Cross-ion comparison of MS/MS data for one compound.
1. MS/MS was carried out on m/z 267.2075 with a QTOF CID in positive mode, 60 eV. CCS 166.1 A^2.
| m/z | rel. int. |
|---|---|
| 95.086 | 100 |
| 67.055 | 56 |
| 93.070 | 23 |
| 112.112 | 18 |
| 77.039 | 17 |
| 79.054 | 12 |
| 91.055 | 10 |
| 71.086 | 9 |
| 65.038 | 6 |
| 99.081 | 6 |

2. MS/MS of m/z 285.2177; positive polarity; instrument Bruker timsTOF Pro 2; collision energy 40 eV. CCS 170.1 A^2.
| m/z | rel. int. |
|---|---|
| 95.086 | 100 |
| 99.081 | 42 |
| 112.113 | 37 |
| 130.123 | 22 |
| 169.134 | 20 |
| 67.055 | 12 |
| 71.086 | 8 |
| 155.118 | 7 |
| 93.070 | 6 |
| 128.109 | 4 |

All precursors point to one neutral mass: 284.2108 from 267.2075 as [M+H-H2O]+, 284.2104 from 285.2177 as [M+H]+.
Formula	C15H28N2O3
Fragments	from the [M+H]+ precursor, 169.134 C9H17N2O+; 130.123 C7H16NO+; 112.113 C7H14N+; 99.081 C6H11O+; 95.086 C7H11+
Smiles	CC(C)(C)CC(=O)NCC(=O)NC1CCCCC1CO
